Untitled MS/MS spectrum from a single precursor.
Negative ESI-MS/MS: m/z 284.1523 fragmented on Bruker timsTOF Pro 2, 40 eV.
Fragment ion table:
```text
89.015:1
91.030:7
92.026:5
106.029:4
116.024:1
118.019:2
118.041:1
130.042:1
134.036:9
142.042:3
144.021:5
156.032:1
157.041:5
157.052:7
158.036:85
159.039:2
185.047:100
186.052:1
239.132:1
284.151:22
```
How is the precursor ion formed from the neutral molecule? [M-H]-
Neutral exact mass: 285.1590
Looking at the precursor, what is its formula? C15H18N5O-
Peak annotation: 185.047 C9H5N4O-, 157.052 C8H5N4-, 157.041 C9H5N2O-, 134.036 C6H4N3O-, 91.030 C5H3N2-
Peak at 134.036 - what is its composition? C6H4N3O-
The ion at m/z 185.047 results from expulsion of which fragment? C6H13N
Anyone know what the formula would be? C15H19N5O
Unsaturation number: 9
What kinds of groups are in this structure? urea; pyridine; piperidine; pyrazole
Any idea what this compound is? 3-methyl-N-[6-(1H-pyrazol-1-yl)pyridin-3-yl]piperidine-1-carboxamide
Please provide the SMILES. CC1CCCN(C(=O)Nc2ccc(-n3cccn3)nc2)C1
